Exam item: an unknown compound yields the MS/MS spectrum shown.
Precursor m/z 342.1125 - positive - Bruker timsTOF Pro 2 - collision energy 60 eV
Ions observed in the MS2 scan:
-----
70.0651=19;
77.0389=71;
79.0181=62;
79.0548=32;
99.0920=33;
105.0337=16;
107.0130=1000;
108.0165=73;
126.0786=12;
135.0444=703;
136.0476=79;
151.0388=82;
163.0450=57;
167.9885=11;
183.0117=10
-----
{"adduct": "[M+H]+", "neutral_mass": "341.1045", "fragments": "163.0450 C9H9NS+, 135.0444 C8H7O2+, 107.0130 C6H3O2+, 79.0181 C5H3O+, 77.0389 C6H5+", "diagnostic_ions": "77.0389 = phenyl", "formula": "C14H19N3O5S", "rdbe": "7", "groups": "sulfonamide, urea, benzene ring", "smiles": "C1CN(C(N)=O)CCCN1S(=O)(=O)c1ccc2c(c1)OCCO2"}
